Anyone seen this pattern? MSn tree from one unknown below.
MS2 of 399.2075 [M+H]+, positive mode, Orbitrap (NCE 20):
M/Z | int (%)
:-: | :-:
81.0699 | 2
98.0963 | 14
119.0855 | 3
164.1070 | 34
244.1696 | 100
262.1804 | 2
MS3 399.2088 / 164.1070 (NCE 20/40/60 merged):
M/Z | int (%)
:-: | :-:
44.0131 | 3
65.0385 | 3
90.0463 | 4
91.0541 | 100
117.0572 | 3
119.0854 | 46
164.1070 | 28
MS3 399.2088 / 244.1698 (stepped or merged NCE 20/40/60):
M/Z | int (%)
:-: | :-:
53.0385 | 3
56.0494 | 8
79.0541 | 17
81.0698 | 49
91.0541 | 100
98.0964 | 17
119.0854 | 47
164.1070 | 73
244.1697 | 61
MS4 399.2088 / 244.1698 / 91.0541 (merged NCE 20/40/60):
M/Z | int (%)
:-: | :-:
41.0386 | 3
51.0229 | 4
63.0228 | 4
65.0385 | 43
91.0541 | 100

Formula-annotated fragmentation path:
C23H28FN2O3+, minus C13H14FNO2 gives C10H14NO+
C23H28FN2O3+, minus C7H6FNO2 gives C16H22NO+, minus C9H15NO gives C7H7+
Formula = C23H27FN2O3
Smiles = CCC(C(=O)NC1CCCC(OC(=O)Nc2ccc(F)cc2)C1)c1ccccc1
